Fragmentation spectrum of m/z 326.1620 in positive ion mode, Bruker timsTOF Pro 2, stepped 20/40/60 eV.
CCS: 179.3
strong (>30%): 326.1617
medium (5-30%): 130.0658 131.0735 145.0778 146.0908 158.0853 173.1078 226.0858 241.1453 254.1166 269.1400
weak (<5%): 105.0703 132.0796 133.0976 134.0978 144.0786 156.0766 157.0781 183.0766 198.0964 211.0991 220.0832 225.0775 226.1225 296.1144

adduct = [M+H]+
formula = C17H19N5O2
smiles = Cc1ccc(N2CCn3c2nc2c3c(=O)n(C)c(=O)n2C)c(C)c1
